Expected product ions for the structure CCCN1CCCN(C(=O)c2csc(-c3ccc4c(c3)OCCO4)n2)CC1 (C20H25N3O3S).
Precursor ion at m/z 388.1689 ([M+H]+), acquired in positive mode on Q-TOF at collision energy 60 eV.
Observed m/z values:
# TALL
161.0481; 167.0172; 174.0560; 218.0280 [C11H8NO2S+]; 246.0226 [C12H8NO3S+]
# MEDIUM
245.0394
# SHORT
148.0402; 189.0123 [C9H5N2OS+]
